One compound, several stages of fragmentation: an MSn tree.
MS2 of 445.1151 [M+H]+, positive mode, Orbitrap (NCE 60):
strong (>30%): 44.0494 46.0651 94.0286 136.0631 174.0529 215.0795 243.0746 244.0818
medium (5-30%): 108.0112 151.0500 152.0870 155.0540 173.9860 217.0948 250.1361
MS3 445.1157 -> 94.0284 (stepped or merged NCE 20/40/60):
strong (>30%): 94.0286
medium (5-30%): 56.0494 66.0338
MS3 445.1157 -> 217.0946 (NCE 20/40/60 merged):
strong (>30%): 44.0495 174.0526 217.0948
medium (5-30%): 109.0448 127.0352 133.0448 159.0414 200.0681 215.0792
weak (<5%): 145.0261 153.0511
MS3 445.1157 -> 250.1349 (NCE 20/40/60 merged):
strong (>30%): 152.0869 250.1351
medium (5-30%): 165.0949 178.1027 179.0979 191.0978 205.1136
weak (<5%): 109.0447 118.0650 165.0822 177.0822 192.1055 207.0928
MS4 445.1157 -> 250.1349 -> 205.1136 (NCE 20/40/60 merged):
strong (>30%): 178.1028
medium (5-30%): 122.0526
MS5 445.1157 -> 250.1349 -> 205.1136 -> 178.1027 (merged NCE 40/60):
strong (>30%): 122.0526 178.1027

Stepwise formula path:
C18H20F3N4O4S+ -(C13H16F3N3O3S)-> C5H4NO+
C18H20F3N4O4S+ -(C8H8N2O4S)-> C10H12F3N2+
formula: C18H19F3N4O4S
smiles: c1[nH]c(C(=O)N2CCNC(=O)C2c2ccc(C(F)(F)F)cc2)cc1S(=O)(=O)N(C)C
